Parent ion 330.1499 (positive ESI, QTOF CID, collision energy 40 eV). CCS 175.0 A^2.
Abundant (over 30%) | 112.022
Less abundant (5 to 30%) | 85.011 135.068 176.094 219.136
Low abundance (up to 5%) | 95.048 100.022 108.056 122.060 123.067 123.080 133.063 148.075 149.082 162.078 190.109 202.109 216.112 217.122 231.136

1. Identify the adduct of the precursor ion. [M+H]+
2. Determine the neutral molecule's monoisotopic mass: 329.1423
3. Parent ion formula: C15H20N7S+
4. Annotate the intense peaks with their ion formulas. 231.136 C11H15N6+, 219.136 C10H15N6+, 176.094 C8H10N5+, 162.078 C7H8N5+, 135.068 C6H7N4+, 112.022 C5H6NS+
5. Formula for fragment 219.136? C10H15N6+
6. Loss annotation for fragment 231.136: C4H5NS
7. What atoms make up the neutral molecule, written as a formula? C15H19N7S
8. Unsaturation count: 10
9. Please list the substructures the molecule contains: tertiary amine, piperazine, thiazole
10. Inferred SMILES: Cc1nc2cncc(N3CCN(Cc4scnc4C)CC3)n2n1
